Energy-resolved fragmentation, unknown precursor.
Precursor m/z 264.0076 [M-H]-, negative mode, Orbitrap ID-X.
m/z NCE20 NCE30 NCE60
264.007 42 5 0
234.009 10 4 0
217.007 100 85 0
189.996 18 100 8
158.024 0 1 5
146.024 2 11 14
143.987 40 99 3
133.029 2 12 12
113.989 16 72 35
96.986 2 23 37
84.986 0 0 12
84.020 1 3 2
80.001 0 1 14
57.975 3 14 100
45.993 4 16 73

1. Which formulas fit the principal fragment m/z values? 234.009 C10H6N2O3S-, 217.007 C10H5N2O2S-, 143.987 C3H2N3O2S-, 113.989 C3H2N2OS-, 96.986 C3HN2S-, 84.986 C2HN2S-, 45.993 NO2-
2. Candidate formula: C10H7N3O4S
3. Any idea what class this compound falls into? Benzene and substituted derivatives / Benzoic acids and derivatives
4. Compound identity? Tizoxanide
5. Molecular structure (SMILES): O=C(Nc1ncc([N+](=O)[O-])s1)c1ccccc1O
